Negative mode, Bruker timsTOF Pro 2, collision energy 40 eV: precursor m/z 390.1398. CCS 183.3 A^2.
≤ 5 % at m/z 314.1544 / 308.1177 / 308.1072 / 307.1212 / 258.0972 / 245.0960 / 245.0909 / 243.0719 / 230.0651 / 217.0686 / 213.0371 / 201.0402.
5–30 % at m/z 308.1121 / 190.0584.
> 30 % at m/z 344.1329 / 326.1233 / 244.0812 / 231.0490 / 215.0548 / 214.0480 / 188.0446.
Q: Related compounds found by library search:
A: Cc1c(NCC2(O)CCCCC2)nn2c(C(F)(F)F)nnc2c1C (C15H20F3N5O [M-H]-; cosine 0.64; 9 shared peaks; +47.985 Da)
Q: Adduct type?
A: [M+HCOO]-
Q: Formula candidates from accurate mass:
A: C14H18F3N5O2 (+1.0 ppm), C17H17F2N5O (+4.3 ppm), C14H23F4NO2S (+8.8 ppm), C12H26ClFN3O3P (+9.2 ppm); 57 CHNOPSFCl formulas within 10 ppm
Q: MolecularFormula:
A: C14H18F3N5O2
Q: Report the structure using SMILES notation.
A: Cc1c(N2CCCC(O)(CO)C2)nn2c(C(F)(F)F)nnc2c1C
